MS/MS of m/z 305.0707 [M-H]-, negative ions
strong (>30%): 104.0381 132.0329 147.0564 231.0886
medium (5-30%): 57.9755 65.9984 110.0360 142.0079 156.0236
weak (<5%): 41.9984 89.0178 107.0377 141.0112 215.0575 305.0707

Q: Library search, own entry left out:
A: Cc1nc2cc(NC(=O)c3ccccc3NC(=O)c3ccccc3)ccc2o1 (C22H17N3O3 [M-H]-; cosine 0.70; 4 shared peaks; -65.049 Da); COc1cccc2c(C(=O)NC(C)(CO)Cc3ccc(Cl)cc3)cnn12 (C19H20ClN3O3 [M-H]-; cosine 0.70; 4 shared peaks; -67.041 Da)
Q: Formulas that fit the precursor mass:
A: C9H18F3N2O2PS (+0.3 ppm), C8H14F4N4O2S (+2.0 ppm), C13H14N4O3S (-2.2 ppm), C13H20ClO4P (-2.6 ppm), C12H19Cl2F3O (+4.8 ppm); 30 CHNOPSFCl formulas within 5 ppm
Q: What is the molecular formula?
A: C13H14N4O3S
Q: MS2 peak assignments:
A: 156.0236 C5H6N3OS-; 142.0079 C4H4N3OS-; 110.0360 C4H4N3O-; 57.9755 CNS-; 41.9984 CNO-
Q: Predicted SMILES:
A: COc1cccc(NC(=O)CSc2nc(=O)cc(N)[nH]2)c1
Q: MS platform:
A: Orbitrap ID-X, MSn scans merged into one pseudo-MS2
Q: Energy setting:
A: NCE 20/30/40/60 merged
